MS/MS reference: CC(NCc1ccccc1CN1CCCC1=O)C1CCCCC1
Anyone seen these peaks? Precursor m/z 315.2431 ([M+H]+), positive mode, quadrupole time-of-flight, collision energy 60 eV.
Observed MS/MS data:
105.0705/1.000
103.0551/0.111
79.0551/0.103
77.0392/0.098
120.0817/0.028
118.0660/0.026
